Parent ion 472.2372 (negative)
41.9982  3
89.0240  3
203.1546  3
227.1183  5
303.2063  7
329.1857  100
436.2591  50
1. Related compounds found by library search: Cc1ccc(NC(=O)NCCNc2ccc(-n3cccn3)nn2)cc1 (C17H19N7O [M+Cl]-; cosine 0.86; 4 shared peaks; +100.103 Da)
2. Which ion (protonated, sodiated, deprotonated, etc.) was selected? [M+Cl]-
3. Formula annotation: C26H35N3O3
4. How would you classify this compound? N-phenylureas
5. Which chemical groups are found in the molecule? carboxylic acid, aniline nitrogen, urea, benzene ring
6. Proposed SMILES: Cc1ccc(NC(=O)Nc2cc(C3CC3C(=O)O)ccc2N(CC(C)C)CC(C)C)cc1
7. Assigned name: IDO-IN-4
8. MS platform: Orbitrap ID-X
9. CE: NCE 15/20/60 merged
